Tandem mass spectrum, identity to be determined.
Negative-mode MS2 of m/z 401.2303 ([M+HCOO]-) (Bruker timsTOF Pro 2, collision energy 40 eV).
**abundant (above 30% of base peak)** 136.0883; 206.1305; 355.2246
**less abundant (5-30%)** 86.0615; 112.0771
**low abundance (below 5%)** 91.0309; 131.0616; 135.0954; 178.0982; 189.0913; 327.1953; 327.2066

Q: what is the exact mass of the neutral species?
356.2325
Report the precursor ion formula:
C20H29N6O3-
Propose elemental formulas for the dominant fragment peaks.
355.2246 C19H27N6O-, 206.1305 C11H16N3O-, 136.0883 C7H10N3-
Fragment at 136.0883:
C7H10N3-
Name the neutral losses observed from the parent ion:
CH2O2 (formic acid from the adduct) to 355.2246
Deduce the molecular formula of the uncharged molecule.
C19H28N6O
Degree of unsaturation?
9
Which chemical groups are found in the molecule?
lactam, aniline nitrogen, pyrazole, pyrimidine
Can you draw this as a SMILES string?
c1(NCC2CCC(=O)N(CC)C2c2cnn(C)c2)cc(C)nc(CC)n1
So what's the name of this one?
(5R,6S)-1-ethyl-5-{[(2-ethyl-6-methylpyrimidin-4-yl)amino]methyl}-6-(1-methyl-1H-pyrazol-4-yl)piperidin-2-one
